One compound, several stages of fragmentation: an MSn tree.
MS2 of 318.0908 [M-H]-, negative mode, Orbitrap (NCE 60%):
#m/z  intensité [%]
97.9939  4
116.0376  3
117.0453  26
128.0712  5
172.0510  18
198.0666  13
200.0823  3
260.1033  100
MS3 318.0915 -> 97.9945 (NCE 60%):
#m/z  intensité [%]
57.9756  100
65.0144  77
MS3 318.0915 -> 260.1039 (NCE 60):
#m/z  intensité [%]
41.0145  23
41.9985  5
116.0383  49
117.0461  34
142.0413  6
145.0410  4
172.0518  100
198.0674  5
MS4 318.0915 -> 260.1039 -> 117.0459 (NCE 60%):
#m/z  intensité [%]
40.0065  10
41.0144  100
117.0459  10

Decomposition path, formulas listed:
C15H16N3O3S- -(C12H14NO3)-> C3H2N2S-
C15H16N3O3S- -(C2H2S)-> C13H14N3O3- -(C6H9NO3)-> C7H5N2-
1. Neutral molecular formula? C15H17N3O3S
2. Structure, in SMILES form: O=C(NCC1COCCO1)c1cccc(Nc2nccs2)c1
